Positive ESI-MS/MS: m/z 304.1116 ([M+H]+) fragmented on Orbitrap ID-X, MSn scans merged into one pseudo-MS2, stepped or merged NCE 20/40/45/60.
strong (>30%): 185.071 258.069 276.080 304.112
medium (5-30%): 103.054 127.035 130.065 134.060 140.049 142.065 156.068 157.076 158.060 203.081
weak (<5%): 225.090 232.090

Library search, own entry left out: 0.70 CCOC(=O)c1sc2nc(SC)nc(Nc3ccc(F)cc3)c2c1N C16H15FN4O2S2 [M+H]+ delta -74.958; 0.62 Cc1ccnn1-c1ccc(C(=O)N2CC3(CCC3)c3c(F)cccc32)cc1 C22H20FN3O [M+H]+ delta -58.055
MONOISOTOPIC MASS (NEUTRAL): 303.1041
Possible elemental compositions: C15H17N3O2S (+0.6 ppm), C23H13N (-1.6 ppm), C8H17N9S2 (-1.7 ppm), C12H18FN3O3S (-3.2 ppm), C13H22NO3PS (-4.9 ppm); 22 CHNOPSFCl formulas within 5 ppm
Which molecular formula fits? C15H17N3O2S
Major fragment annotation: 276.080 C13H14N3O2S+, 258.069 C13H12N3OS+, 232.090 C12H14N3S+
Degrees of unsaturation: 9
Structure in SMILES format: CCOC(=O)c1cnc(SC)nc1Nc1ccccc1C
